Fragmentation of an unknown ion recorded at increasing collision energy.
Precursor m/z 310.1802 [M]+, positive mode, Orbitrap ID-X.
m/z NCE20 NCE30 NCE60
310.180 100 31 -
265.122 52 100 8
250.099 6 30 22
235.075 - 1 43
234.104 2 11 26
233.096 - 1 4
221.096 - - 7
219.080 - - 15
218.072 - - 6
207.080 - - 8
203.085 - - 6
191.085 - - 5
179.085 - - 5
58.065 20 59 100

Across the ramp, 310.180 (C20H24NO2+) is the base peak at the low end and 58.065 (C3H8N+) at the high end.
Q: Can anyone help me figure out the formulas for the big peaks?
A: 265.122 C18H17O2+, 250.099 C17H14O2+, 235.075 C16H11O2+, 234.104 C17H14O+, 219.080 C16H11O+, 58.065 C3H8N+
Q: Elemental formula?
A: C20H24NO2+
Q: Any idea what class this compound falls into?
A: Alkaloids and derivatives > Aporphines
Q: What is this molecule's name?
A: N-Methylnuciferine
Q: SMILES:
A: C12Cc3ccccc3-c3c(OC)c(OC)cc(c31)CC[N+]2(C)C
